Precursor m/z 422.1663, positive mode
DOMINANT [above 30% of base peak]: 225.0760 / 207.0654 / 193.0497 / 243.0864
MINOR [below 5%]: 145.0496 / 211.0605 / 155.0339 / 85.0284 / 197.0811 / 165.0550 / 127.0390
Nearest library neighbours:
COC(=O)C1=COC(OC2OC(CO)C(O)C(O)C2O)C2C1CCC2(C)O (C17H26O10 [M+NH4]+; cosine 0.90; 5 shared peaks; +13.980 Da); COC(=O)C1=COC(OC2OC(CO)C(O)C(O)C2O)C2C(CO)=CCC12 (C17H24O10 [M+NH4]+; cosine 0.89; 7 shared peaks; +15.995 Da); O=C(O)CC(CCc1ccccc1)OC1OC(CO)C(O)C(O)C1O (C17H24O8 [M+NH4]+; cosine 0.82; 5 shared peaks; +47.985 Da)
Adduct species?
[M+NH4]+
Monoisotopic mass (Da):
404.1319
Which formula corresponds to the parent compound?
C17H24O11
Identify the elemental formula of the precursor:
C17H28NO11+
NP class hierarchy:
Terpenoids; Monoterpenoids
Record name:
Hastatoside
Structural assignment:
COC(=O)C1=COC(OC2OC(CO)C(O)C(O)C2O)C2C(C)CC(=O)C12O
Reported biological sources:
Verbena officinalis, Penstemon secundiflorus, Verbena hastata, Penstemon nitidus, among others
Instrument:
Orbitrap ID-X
Energy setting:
NCE 20%
